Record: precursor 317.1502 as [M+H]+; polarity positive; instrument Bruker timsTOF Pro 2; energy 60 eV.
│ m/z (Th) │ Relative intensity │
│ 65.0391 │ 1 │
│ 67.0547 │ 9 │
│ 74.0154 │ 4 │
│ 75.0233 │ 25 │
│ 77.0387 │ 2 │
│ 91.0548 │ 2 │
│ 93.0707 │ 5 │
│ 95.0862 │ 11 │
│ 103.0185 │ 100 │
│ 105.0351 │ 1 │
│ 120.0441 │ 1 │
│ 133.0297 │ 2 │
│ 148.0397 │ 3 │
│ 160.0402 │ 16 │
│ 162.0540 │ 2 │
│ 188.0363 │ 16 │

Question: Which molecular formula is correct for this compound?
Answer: C17H20N2O4
Question: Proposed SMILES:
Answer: CN1C(=O)c2ccc(C(=O)NCC3CCCCC3O)cc2C1=O
